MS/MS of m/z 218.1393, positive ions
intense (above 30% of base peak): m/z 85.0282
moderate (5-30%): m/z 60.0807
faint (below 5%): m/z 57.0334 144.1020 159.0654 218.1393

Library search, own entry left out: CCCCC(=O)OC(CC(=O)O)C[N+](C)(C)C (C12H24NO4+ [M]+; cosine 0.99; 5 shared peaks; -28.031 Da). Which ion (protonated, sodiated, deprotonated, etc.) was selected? [M]+. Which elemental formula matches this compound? C10H20NO4+. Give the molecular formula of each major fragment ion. 159.0654 C7H11O4+, 85.0282 C4H5O2+, 60.0807 C3H10N+. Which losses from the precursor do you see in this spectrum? C3H9N (trimethylamine) to 159.0654. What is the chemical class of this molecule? Fatty Acyls / Fatty acid esters. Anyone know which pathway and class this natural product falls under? Fatty acids / Fatty esters / Fatty acyl carnitines. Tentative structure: C(=O)(CC)OC(CC(=O)O)C[N+](C)(C)C. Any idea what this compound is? Propionyl-L-Carnitine. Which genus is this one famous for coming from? Homo. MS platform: Orbitrap ID-X. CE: NCE 30%.
